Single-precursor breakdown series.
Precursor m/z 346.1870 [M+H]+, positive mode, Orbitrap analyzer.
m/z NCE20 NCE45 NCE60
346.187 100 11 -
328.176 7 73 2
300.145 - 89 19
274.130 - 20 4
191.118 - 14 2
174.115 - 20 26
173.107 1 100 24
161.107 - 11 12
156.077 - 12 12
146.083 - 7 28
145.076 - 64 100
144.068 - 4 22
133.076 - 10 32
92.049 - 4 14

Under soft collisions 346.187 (C17H24N5O3+) leads; under hard collisions 145.076 (C9H9N2+) leads.
1. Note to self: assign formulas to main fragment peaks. 328.176 C17H22N5O2+, 300.145 C15H18N5O2+, 274.130 C13H16N5O2+, 191.118 C11H15N2O+, 174.115 C11H14N2+, 173.107 C11H13N2+, 161.107 C10H13N2+, 146.083 C9H10N2+
2. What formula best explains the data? C17H23N5O3
3. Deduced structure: N1(c2cc(CNc3nc(OC)cc(OC)n3)ccn2)CCCC(O)C1
